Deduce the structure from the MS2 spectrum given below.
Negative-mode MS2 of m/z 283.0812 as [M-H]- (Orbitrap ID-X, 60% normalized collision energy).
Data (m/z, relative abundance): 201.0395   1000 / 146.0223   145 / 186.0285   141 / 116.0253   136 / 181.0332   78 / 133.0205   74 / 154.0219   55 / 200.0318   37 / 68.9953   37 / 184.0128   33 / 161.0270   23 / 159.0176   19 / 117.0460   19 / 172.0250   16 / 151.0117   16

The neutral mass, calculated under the [M-H]- assumption, is 283.0812 + 1.0073 = 284.0885 Da.
At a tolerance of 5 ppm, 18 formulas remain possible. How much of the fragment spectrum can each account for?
C12H11F3N4O -0.1 ppm, 98%
C10H16N6S2 +2.4 ppm, 92%
C15H10F2N4 +4.0 ppm, 88%
C10H16N6S2 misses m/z 68.9953; C12H11F3N4O gets it as CF3-.
We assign C12H11F3N4O, which fits the MS/MS peaks best (-0.1 ppm; RDBE = 8).
Diagnostic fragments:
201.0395 C7H4F3N4-, loss of C5H6O
186.0285 C7H3F3N3-, loss of C5H7NO
184.0128 C7HF3N3-, loss of C5H9NO
181.0332 C7H3F2N4-, loss of C5H7FO
116.0253 C6H2N3-, loss of C6H8F3NO
68.9953 CF3-, loss of C11H10N4O
Here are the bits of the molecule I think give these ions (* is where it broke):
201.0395 *Nc1n[nH]c2nc(C(F)(F)F)ccc12
186.0285 *c1n[nH]c2nc(C(F)(F)F)ccc12
184.0128 *c1n[nH]c2nc(C(F)(F)F)ccc12
116.0253 *c1ccc2c(*)n[nH]c2n1
Note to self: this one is c12nc(C(F)(F)F)ccc1c(NC(=O)C1CC1C)n[nH]2, C12H11F3N4O.
This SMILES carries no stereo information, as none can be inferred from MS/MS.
